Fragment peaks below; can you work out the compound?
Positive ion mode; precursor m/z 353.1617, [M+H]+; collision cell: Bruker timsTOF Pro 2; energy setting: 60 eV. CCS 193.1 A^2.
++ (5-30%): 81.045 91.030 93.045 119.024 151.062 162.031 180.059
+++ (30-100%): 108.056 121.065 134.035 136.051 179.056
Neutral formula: C19H20N4O3. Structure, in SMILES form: COc1ccc(C2(NC(=O)c3cnc4[nH]c(=O)[nH]c4c3)CCCC2)cc1.
